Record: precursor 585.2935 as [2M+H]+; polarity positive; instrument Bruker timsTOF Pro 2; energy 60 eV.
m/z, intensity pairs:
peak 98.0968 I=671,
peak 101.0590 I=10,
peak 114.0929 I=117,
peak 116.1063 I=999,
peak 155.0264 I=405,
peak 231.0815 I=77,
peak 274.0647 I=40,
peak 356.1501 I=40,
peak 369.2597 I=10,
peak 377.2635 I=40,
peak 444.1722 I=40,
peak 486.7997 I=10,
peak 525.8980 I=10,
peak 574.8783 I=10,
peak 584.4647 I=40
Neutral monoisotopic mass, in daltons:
292.1423
Suggest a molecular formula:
C15H20N2O4
Canonical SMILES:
CC1C(O)CCCN1C(=O)NCc1cccc(C(=O)O)c1
